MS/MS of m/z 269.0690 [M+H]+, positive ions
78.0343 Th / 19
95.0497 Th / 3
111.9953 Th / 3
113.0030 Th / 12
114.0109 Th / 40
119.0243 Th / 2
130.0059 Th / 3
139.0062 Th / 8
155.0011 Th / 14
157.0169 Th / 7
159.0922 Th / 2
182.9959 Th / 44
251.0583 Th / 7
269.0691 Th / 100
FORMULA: C12H13ClN2O3
PRECURSOR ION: C12H14ClN2O3+
FRAGMENTS: 157.0169 C6H6ClN2O+; 155.0011 C6H4ClN2O+; 139.0062 C6H4ClN2+; 114.0109 C5H5ClN+; 78.0343 C5H4N+
RDBE: 7
SMILES: O=C(NC1CCCC1C(=O)O)c1ccncc1Cl
NAME: 2-(3-chloropyridine-4-amido)cyclopentane-1-carboxylic acid
INSTRUMENT: Bruker timsTOF Pro 2
COLLISION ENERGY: stepped 20/40/60 eV
CCS: 163.5
